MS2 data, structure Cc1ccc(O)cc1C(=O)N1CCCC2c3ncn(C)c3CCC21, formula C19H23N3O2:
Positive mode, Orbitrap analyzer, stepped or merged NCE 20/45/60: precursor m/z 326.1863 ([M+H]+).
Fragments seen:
79.054; 6 (C6H7+) | 95.049; 4 (C6H7O+) | 107.049; 30 (C7H7O+) | 123.044; 3 (C7H7O2+) | 125.059; 9 | 135.044; 100 (C8H7O2+) | 175.123; 8 (C11H15N2+) | 192.149; 4 (C11H18N3+) | 326.186; 66 (C19H24N3O2+)
